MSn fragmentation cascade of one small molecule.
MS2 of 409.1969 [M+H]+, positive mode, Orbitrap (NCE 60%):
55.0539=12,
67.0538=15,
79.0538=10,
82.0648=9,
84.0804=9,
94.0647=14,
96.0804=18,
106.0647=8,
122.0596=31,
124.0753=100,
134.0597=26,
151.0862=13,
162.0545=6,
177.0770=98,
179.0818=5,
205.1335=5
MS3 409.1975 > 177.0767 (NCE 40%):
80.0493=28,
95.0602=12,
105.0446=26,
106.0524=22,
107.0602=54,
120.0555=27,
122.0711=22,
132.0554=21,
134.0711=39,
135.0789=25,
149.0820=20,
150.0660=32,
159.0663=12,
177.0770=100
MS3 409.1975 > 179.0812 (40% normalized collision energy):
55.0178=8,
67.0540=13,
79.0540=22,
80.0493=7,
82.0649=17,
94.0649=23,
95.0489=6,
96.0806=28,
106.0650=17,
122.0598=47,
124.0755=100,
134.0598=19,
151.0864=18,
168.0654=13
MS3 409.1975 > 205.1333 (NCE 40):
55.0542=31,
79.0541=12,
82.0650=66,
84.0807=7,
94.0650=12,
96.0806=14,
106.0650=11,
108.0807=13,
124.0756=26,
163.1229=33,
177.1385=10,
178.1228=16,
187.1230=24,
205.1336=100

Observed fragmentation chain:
C21H25N6O3+ -(C13H16N2O2)-> C8H9N4O+
C21H25N6O3+ -(C12H14N4O)-> C9H11N2O2+
C21H25N6O3+ -(C9H8N4O2)-> C12H17N2O+
Question: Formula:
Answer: C21H24N6O3
Question: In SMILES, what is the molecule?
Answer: Cn1cc(-c2cnc(OC3CCN(C(=O)c4noc5c4CCCC5)CC3)nc2)cn1
